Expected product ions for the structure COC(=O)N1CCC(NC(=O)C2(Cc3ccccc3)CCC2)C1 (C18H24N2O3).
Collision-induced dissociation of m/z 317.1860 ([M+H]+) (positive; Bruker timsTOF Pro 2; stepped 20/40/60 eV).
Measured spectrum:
67.055;4% C5H7+ | 91.055;100% C7H7+ | 115.055;4% C9H7+ | 117.070;6% C9H9+ | 145.102;48% C11H13+ | 194.106;3% C10H14N2O2+ | 285.161;14% C17H21N2O2+ | 317.187;13% C18H25N2O3+
CCS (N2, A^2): 172.6
